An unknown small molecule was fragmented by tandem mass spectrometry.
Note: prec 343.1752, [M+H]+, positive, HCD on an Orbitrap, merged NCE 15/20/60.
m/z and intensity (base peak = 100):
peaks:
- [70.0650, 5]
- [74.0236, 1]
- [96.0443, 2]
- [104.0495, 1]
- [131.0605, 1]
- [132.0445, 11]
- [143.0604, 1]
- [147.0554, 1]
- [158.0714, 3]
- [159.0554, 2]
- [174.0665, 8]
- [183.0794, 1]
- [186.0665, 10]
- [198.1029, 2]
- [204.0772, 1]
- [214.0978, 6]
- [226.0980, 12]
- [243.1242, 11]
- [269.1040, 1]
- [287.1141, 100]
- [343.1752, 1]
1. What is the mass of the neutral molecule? 342.1692
2. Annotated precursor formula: C18H23N4O3+
3. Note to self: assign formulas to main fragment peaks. 287.1141 C14H15N4O3+; 243.1242 C13H15N4O+; 226.0980 C13H12N3O+; 186.0665 C10H8N3O+; 132.0445 C8H6NO+
4. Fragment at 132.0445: C8H6NO+
5. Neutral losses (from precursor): C4H8 (butene) to 287.1141, C5H8O2 (C5H8O2 (Boc group as isobutene + CO2)) to 243.1242
6. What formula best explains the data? C18H22N4O3
7. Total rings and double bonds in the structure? 10
8. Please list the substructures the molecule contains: carbamate; pyridine
9. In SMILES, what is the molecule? CC(C)(C)OC(=O)N1CC(Cn2nc(-c3cccnc3)ccc2=O)C1
